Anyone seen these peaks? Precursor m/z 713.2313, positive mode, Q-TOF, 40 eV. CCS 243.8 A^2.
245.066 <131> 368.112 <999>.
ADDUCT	[2M+Na]+
NEUTRAL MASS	345.1212
FORMULA	C18H19NO6
SMILES	COc1ccccc1OCc1ccc(C(=O)N2CCCC2C(=O)O)o1
